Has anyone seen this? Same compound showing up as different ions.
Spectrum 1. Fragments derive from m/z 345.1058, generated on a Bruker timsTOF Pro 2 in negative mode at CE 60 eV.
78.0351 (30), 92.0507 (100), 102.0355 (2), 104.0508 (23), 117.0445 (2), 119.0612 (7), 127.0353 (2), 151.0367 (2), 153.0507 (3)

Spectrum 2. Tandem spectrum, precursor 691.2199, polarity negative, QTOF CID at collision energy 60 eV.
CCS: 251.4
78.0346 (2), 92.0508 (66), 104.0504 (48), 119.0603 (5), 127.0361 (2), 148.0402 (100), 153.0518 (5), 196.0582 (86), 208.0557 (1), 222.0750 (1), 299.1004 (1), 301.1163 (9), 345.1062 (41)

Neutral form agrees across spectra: 346.1131 from 345.1058 as [M-H]-; 346.1136 from 691.2199 as [2M-H]-.
Q: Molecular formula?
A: C18H16F2N2O3
Q: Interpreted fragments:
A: from the [M-H]- precursor, 119.0612 C7H7N2-, 104.0508 C7H6N-, 92.0507 C6H6N-, 78.0351 C5H4N-
Q: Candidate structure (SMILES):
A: c1(F)ccc(C2CC2C(=O)NC(Cc2ccncc2)C(=O)O)cc1F
